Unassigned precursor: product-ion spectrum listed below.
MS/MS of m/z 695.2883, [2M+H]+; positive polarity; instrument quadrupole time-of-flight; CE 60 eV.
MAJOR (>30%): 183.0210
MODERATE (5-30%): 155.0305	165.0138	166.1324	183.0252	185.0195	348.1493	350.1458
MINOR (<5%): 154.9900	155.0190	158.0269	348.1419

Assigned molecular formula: C18H22ClN3O2. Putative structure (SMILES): CCOc1cc(Cl)ccc1C(=O)N1CCC(Cc2cnn(C)c2)C1.
